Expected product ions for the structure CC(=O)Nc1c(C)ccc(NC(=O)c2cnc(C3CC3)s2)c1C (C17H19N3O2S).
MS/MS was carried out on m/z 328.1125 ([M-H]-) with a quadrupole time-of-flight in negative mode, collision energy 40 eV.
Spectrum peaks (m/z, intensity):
mz:124.022 int:15.4 <C6H6NS->
mz:161.072 int:100.0 <C9H9N2O->
mz:185.072 int:13.9 <C11H9N2O->
mz:203.083 int:34.9 <C11H11N2O2->
